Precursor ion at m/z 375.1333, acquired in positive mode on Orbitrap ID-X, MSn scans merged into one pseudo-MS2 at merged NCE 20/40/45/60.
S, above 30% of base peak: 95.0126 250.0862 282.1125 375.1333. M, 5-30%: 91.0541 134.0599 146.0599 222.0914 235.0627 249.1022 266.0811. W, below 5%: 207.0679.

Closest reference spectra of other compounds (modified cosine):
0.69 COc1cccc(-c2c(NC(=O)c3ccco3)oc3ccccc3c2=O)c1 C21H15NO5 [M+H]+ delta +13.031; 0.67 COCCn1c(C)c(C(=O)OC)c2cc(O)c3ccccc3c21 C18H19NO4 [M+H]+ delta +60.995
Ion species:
[M+H]+
Exact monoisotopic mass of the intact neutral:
374.1267
Identify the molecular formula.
C22H18N2O4
Exercise: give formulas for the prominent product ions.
250.0862 C16H12NO2+; 249.1022 C16H13N2O+; 95.0126 C5H3O2+
Assigned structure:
COc1ccccc1-c1c(NC(=O)c2ccco2)n(C)c2ccccc2c1=O
